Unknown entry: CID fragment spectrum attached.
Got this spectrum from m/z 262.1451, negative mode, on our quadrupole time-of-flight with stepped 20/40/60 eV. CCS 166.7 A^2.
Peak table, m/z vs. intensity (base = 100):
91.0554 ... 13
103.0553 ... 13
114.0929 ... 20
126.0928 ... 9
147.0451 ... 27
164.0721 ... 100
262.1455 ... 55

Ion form [M-H]-; neutral M computed as 262.1451 + 1.0073 = 263.1524.
How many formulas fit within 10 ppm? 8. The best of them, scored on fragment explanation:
C15H21NO3 +0.9 ppm, 100%
C10H22ClN5O +4.1 ppm, 86%
C8H18FN7O2 +6.7 ppm, 93%
Most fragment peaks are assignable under C15H21NO3, so it is kept (+0.9 ppm, RDBE 6).
Main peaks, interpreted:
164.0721 C9H10NO2-, loss of C6H10O
147.0451 C9H7O2-, loss of C6H13NO
114.0929 C6H12NO-, loss of C9H8O2
103.0553 C8H7-, loss of C7H13NO3
91.0554 C7H7-, loss of C8H13NO3
Substructure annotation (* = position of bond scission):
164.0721 *NC(Cc1ccccc1)C(=O)O
147.0451 *C(Cc1ccccc1)C(=O)O
114.0929 *NC(=O)CCC(C)C
103.0553 *C(*)Cc1ccccc1
Candidate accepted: CC(C)CCC(=O)NC(Cc1ccccc1)C(=O)O, C15H21NO3.
